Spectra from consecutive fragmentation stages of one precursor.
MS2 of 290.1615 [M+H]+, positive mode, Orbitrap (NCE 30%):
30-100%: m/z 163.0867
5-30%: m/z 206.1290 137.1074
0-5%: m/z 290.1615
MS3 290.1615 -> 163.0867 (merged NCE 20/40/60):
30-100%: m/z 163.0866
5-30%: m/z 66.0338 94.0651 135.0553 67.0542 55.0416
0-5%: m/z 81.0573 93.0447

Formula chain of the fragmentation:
C14H20N5O2+ -(C5H9N3O)-> C9H11N2O+
{"formula": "C14H19N5O2", "smiles": "Cc1noc(C(C)NC(=O)c2c3c(nn2C)CCCC3)n1"}
